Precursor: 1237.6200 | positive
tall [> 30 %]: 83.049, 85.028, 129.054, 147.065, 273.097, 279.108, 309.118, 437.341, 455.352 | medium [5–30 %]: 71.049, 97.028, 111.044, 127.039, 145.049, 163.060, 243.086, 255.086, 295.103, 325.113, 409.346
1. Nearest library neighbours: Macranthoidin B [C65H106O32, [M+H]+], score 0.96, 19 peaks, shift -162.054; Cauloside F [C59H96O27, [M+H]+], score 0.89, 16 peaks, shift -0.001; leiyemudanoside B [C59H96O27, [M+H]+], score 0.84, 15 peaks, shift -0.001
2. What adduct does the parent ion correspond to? [M+H]+
3. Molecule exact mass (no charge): 1236.6139
4. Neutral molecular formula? C59H96O27
5. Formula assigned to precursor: C59H97O27+
6. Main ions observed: 309.118 C12H21O9+, 279.108 C11H19O8+, 273.097 C12H17O7+, 129.054 C6H9O3+, 85.028 C4H5O2+
7. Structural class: Lipids and lipid-like molecules / Prenol lipids
8. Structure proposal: CC1OC(OC2C(OC3CCC4(C)C(CCC5(C)C4CC=C4C6CC(C)(C)CCC6(C(=O)OC6OC(COC7OC(CO)C(O)C(O)C7O)C(O)C(O)C6O)CCC45C)C3(C)CO)OCC(O)C2O)C(O)C(OC2OC(CO)C(O)C(O)C2O)C1O
9. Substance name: Macranthoidin A
10. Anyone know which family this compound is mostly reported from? Caprifoliaceae
11. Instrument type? Orbitrap ID-X, MSn scans merged into one pseudo-MS2
12. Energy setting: merged NCE 15/20/40/60
